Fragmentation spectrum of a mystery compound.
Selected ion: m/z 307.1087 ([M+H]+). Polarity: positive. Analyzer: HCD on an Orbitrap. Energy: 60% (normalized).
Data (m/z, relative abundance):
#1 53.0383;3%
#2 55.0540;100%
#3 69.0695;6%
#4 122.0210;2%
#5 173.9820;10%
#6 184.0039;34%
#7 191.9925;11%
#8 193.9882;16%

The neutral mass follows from [M+H]+ as 307.1087 - 1.0073 = 306.1014 Da.
Formula: C13H17F3N2OS, +0.2 ppm, RDBE 5 (one of 24 candidates at 5 ppm).
Consistent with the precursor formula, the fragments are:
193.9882 C6H3F3NOS+, loss of C7H15N
173.9820 C6H2F2NOS+, loss of C7H16FN
69.0695 C5H9+, loss of C8H9F3N2OS
55.0540 C4H7+, loss of C9H11F3N2OS
Each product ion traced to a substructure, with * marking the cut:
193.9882 *C(=O)Cc1nc(C(F)(F)F)cs1
55.0540 *C1(*)CCC1
The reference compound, CCC1(CNC(=O)Cc2nc(C(F)(F)F)cs2)CCC1, has the formula C13H17F3N2OS.
